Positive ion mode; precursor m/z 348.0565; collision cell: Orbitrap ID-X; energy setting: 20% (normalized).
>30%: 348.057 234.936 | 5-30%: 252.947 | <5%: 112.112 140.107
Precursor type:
[M+H]+
Suggest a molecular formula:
C12H18IN3O
Annotate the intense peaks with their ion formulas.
234.936 C5H4IN2O+
Structure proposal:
CC1CC(C)CN(C(=O)c2nn(C)cc2I)C1
